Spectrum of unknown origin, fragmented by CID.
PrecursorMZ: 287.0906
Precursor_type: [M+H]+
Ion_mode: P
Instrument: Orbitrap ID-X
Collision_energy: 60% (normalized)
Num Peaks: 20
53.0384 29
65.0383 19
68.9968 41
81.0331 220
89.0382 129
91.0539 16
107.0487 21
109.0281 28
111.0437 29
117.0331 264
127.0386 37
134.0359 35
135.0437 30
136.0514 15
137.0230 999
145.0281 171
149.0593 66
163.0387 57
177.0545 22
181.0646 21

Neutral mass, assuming [M+H]+: 287.0906 - 1.0073 = 286.0833 Da.
Neutral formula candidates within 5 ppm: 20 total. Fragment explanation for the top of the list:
C11H15ClN4O3 +0.2 ppm, 92%
C10H15N4O4P +0.8 ppm, 100%
C14H16F2O2S -2.0 ppm, 98%
C9H11FN6O4 +2.6 ppm, 99%
C16H14O5 -2.8 ppm, 100%
Coverage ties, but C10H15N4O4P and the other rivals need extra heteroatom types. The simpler C16H14O5 is right (-2.8 ppm; RDBE 10).
Taking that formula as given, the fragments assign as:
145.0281 C9H5O2+, loss of C7H10O3
137.0230 C7H5O3+, loss of C9H10O2
117.0331 C8H5O+, loss of C8H10O4
89.0382 C7H5+, loss of C9H10O5
81.0331 C5H5O+, loss of C11H10O4
We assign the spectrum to Homobutein, formula C16H14O5, SMILES COc1cc(C=CC(=O)c2ccc(O)cc2O)ccc1O.
Which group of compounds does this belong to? Phenylpropanoids and polyketides > Linear 1,3-diarylpropanoids
